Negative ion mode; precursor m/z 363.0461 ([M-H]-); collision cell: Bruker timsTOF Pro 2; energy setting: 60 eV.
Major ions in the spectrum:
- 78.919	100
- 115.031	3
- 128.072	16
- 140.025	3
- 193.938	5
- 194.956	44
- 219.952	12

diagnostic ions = 78.919 = bromide
formula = C15H17BrN4O2
smiles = CNC(=O)C1CCCCN1C(=O)c1n[nH]c2ccc(Br)cc12
